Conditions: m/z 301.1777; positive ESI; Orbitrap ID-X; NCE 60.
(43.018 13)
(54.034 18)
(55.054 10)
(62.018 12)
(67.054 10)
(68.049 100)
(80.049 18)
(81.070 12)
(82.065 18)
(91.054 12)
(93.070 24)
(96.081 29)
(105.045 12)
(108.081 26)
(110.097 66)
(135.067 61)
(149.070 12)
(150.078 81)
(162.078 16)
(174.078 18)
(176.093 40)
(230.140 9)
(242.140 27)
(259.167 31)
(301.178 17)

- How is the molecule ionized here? [M+H]+
- Candidate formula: C15H20N6O
- Write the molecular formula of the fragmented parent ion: C15H21N6O+
- What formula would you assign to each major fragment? 150.078 C6H8N5+; 110.097 C7H12N+; 68.049 C4H6N+
- IHD? 9
- Title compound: 1-(2-methyl-1-{3-methyl-[1,2,4]triazolo[4,3-b]pyridazin-6-yl}-octahydropyrrolo[2,3-c]pyrrol-5-yl)ethan-1-one
- Identify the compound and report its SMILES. C1C2C(CC(C)N2c2ccc3nnc(C)n3n2)CN1C(C)=O
